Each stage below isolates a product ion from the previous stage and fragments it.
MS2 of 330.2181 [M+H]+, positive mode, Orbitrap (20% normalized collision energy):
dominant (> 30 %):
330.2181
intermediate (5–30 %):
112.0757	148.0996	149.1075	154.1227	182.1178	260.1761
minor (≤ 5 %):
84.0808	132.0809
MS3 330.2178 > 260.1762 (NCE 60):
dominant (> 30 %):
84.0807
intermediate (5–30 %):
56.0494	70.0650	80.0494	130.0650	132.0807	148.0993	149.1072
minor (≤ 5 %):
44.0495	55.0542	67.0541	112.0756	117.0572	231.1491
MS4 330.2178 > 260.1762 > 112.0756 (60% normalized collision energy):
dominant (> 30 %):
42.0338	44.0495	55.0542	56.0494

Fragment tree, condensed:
C19H28N3O2+ -(C4H6O)-> C15H22N3O+ -(C9H12N2)-> C6H10NO+
formula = C19H27N3O2
smiles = CCCC(=O)N1CCCC(C(=O)N2CCCC2c2ccncc2)C1
